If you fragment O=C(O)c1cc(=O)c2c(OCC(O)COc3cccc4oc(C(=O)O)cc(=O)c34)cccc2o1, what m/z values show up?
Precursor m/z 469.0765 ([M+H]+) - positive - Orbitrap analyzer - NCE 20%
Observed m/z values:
# >30%
207.029 / 245.044 / 263.055
# <5%
57.033 / 233.044 / 451.066
